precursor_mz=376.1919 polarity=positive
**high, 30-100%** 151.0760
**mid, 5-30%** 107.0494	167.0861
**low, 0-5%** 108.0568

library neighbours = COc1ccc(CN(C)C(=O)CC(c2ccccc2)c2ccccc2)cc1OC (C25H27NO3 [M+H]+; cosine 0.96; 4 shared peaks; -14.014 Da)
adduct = [M+H]+
formula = C24H25NO3
groups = amide, methoxy, benzene ring
smiles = COc1ccc(CNC(=O)CC(c2ccccc2)c2ccccc2)cc1OC
name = N-[(3,4-dimethoxyphenyl)methyl]-3,3-diphenylpropanamide
instrument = Bruker timsTOF Pro 2
collision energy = 40 eV
ccs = 197.3
